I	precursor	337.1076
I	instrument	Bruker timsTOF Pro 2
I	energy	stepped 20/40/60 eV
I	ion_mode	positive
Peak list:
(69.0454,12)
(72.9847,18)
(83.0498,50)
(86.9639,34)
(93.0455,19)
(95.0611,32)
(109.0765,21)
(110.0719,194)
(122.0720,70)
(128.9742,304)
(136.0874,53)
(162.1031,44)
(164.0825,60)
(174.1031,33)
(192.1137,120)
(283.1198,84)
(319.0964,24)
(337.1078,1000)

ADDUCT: [M+H]+
FORMULA: C15H17ClN4O3
GROUPS: amide, aniline nitrogen, furan, pyrimidine, aryl chloride
SMILES: Cc1nccc(NC2COCCC2NC(=O)c2ccoc2Cl)n1
